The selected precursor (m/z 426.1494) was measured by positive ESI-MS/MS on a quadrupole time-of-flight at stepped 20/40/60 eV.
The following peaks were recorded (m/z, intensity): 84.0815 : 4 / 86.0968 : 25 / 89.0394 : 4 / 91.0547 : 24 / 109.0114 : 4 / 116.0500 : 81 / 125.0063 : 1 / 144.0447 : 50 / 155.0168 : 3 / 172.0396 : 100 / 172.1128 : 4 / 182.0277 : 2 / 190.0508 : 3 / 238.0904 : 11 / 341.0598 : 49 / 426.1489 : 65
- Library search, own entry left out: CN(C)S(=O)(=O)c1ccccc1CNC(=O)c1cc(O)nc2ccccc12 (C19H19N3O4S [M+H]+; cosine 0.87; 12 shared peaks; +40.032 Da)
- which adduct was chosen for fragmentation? [M+H]+
- Possible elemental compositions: C22H23N3O4S (+2.8 ppm), C25H20ClN5 (+3.3 ppm), C17H21ClF5N5 (+3.7 ppm), C12H25ClN9O4P (-8.1 ppm); 189 CHNOPSFCl formulas within 10 ppm
- Which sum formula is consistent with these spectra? C22H23N3O4S
- Formula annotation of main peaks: 341.0598 C17H13N2O4S+, 172.0396 C10H6NO2+, 144.0447 C9H6NO+, 116.0500 C8H6N+, 86.0968 C5H12N+
- Which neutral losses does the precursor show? C5H11N (piperidine) to 341.0598
- Diagnostic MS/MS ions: 91.0547 = benzyl/tropylium; 84.0815 = tetrahydropyridinium (piperidine type)
- Enter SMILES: O=C(NCc1ccccc1S(=O)(=O)N1CCCCC1)c1cc(O)nc2ccccc12
